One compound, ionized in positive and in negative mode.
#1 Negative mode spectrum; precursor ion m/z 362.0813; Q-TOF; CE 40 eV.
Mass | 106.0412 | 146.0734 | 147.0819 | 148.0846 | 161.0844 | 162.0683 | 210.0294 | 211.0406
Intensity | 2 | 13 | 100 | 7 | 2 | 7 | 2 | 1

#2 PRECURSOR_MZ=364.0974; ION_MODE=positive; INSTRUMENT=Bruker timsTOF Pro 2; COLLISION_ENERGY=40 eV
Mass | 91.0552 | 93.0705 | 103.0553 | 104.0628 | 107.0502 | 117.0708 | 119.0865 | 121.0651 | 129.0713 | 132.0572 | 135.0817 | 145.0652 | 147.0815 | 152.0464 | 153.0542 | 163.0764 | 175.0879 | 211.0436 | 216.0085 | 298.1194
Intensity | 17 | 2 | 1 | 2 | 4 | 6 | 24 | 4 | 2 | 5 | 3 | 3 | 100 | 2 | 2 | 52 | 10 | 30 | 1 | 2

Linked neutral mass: 363.0886 from 362.0813 as [M-H]-, 363.0901 from 364.0974 as [M+H]+
Formula	C16H17N3O5S
Fragments	from the [M+H]+ precursor, 211.0436 C10H11O3S+; 147.0815 C10H11O+; 119.0865 C9H11+; 117.0708 C9H9+; 91.0552 C7H7+
Smiles	CC1(C)Cc2cc(S(=O)(=O)NCc3ncc(C(=O)O)cn3)ccc2O1
